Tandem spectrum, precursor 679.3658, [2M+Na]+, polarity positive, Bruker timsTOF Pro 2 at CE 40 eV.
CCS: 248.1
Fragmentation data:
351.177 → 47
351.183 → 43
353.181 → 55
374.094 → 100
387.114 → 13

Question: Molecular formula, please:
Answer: C18H24N4O2
